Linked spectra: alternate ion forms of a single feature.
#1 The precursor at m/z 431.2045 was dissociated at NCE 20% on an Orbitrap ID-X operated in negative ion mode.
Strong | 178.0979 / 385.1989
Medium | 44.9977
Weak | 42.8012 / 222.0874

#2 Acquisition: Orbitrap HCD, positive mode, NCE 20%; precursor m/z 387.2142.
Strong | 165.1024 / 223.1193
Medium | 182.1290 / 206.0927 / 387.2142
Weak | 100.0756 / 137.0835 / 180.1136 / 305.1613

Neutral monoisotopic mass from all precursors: 386.2063 from 431.2045 as [M+HCOO]-; 386.2069 from 387.2142 as [M+H]+.
Which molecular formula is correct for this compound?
C19H26N6O3
Which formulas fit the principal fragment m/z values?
from the [M+H]+ precursor, 305.1613 C15H21N4O3+, 223.1193 C10H15N4O2+, 206.0927 C10H12N3O2+, 182.1290 C9H16N3O+, 165.1024 C9H13N2O+
Deduced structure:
Cn1cc(C2OCCCC2NC(=O)Nc2ccc(N3CCOCC3)nc2)cn1
